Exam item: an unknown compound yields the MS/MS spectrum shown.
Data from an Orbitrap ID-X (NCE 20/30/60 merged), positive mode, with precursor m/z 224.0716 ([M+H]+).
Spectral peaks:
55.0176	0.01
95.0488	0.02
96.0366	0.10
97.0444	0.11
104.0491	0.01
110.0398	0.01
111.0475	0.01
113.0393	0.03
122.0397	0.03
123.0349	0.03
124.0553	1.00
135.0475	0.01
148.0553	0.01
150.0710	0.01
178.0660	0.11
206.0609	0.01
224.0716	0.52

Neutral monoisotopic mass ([M+H]+): 224.0716 - 1.0073 = 223.0643 Da
My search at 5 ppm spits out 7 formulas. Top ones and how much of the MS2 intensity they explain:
C9H12F3NS +0.3 ppm, 80%
C11H10FNO3 -0.7 ppm, 98%
C6H11ClFN5O +3.2 ppm, 20%
C5H11FN5O2P +4.0 ppm, 92%
Consensus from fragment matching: C11H10FNO3 (-0.7 ppm error, RDBE 7).
Key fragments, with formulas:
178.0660 C10H9FNO+, loss of formic acid (or H2O + CO) (CH2O2)
124.0553 C7H7FN+, loss of C4H4O3
122.0397 C7H5FN+, loss of C4H6O3
97.0444 C6H6F+, loss of C5H5NO3
96.0366 C6H5F+, loss of C5H6NO3
Assign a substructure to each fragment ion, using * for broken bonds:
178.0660 *C1CC(=O)N(c2ccc(F)cc2)C1
124.0553 *CN(*)c1ccc(F)cc1
122.0397 *CN(*)c1ccc(F)cc1
97.0444 *c1ccc(F)cc1
Answer: C11H10FNO3, O=C(O)C1CC(=O)N(c2ccc(F)cc2)C1
